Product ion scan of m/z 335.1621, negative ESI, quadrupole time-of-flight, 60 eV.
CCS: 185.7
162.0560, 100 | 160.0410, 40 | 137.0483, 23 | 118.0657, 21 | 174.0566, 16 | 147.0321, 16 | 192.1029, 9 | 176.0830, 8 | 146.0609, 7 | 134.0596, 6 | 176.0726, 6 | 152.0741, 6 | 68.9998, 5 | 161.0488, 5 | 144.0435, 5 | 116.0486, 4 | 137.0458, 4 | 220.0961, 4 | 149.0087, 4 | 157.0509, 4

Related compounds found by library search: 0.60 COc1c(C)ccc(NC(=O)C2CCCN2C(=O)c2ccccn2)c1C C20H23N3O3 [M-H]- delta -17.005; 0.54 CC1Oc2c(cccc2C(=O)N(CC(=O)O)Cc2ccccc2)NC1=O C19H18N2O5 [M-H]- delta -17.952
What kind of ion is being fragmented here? [M-H]-
Which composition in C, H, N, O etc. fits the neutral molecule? C17H24N2O5
Precursor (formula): C17H23N2O5-
Compound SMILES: CCCN(CC(=O)O)C1CCN(c2cc(OC)cc(OC)c2)C1=O
